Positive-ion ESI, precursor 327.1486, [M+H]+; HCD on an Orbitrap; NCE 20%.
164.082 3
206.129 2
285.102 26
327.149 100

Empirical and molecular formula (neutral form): C14H22N4O3S
Deduce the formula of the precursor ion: C14H23N4O3S+
For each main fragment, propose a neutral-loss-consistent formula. 285.102 C11H17N4O3S+
Which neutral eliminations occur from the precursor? C3H6 (propene) to 285.102
RDBE: 6
Groups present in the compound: sulfonamide; pyrrolidine
Propose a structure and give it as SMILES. CCCOc1nccnc1N1CCC(NS(=O)(=O)C2CC2)C1
What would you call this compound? N-[1-(3-PROPOXYPYRAZIN-2-YL)PYRROLIDIN-3-YL]CYCLOPROPANESULFONAMIDE
